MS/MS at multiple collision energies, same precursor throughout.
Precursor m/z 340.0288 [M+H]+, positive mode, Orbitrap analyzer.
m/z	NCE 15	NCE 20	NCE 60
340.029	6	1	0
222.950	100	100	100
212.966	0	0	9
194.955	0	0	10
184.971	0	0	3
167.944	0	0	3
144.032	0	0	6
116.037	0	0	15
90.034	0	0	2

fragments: 222.950 C8H4BrN2O+, 194.955 C7H4BrN2+, 116.037 C7H4N2+
formula: C13H14BrN3O3
smiles: O1CCOCC1CNC(=O)c1cnn2cccc(Br)c12
